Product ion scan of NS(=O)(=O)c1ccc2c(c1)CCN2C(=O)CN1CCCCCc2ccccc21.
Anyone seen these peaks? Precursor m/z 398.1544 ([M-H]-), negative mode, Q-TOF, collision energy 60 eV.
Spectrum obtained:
63.962 22 O2S-
131.062 100 C8H7N2-
169.019 56 C7H7NO2S-
195.023 999 C8H7N2O2S-
196.030 547 C8H8N2O2S-
197.041 31
